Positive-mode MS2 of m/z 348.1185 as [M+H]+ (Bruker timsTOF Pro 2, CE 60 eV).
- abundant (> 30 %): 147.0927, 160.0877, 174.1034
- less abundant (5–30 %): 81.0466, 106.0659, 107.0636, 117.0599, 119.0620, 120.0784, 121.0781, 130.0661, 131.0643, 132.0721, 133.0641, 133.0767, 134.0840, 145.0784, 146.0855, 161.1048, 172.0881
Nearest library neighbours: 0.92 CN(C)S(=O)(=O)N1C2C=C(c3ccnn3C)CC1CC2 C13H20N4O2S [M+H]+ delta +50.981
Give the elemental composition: C17H18FN3O2S
Interpreted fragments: 134.0840 C8H10N2+
Molecular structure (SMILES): Cn1nccc1C1=CC2CCC(C1)N2S(=O)(=O)c1cccc(F)c1
